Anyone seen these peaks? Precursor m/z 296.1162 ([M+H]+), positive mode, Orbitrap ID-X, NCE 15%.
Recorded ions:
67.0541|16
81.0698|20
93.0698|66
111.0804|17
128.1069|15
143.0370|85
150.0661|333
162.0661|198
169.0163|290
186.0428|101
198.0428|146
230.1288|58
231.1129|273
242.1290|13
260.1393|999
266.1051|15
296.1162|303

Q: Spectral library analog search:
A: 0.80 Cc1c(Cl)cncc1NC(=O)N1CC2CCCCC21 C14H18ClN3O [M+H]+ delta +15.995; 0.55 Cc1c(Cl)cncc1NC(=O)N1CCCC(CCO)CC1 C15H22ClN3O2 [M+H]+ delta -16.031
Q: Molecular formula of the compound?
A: C14H18ClN3O2
Q: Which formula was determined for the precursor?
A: C14H19ClN3O2+
Q: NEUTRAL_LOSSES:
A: ClH (hydrogen chloride) to 260.1393
Q: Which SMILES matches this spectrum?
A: Cc1c(Cl)cncc1NC(=O)N1CCC12CCOCC2
